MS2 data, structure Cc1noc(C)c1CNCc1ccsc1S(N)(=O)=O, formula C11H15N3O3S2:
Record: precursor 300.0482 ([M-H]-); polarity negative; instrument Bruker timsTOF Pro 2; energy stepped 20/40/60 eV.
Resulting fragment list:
Low abundance [up to 5%] at m/z 82.995; 110.006; 188.980; 215.001.
Less abundant [5 to 30%] at m/z 77.965; 79.980; 161.968.
Abundant [over 30%] at m/z 190.996; 300.048.
Collision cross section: 176.2
